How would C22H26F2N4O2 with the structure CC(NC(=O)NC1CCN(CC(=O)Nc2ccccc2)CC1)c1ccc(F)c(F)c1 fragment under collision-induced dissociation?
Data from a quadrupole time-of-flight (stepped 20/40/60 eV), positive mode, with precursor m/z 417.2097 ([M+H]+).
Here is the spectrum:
    70.0652:12 C4H8N+
    84.0808:4 C5H10N+
    96.0809:14 C6H10N+
    106.0654:11 C7H8N+
    113.1077:3 C6H13N2+
    139.0871:76 C7H11N2O+
    141.0515:8 C8H7F2+
    217.1338:6 C13H17N2O+
    234.1605:6 C13H20N3O+
    260.1402:100 C14H18N3O2+
    296.1570:3 C15H20F2N3O+
    417.2097:18 C22H27F2N4O2+
